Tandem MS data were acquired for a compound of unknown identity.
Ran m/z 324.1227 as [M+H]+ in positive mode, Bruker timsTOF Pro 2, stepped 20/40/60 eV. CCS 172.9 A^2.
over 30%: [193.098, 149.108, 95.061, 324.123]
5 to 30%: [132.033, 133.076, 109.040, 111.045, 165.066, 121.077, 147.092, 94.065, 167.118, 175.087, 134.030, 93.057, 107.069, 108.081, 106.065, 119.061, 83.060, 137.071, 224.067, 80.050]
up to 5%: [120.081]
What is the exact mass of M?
323.1149
Give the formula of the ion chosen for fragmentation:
C14H19ClN5O2+
Which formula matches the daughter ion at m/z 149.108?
C9H13N2+
Which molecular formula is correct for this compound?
C14H18ClN5O2
In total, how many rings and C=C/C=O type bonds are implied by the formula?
8
Resolved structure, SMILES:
Cc1n[nH]c(NC(=O)C2CCCOC2c2ccnn2C)c1Cl
Identify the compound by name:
(2R,3R)-N-(4-chloro-3-methyl-1H-pyrazol-5-yl)-2-(1-methyl-1H-pyrazol-5-yl)oxane-3-carboxamide
